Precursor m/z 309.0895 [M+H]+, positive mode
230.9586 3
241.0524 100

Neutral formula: C17H13ClN4. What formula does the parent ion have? C17H14ClN4+. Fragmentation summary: 241.0524 C14H10ClN2+. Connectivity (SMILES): Clc1cccc(C(c2ccc3nc[nH]c3c2)n2ccnc2)c1. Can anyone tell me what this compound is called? Liarozole. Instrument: Orbitrap ID-X. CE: NCE 15.
